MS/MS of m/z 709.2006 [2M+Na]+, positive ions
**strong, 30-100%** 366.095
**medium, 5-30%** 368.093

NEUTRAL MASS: 343.1054
FORMULA: C16H19F2NO3S
INSTRUMENT: Bruker timsTOF Pro 2
COLLISION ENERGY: 20 eV
CCS: 240.0
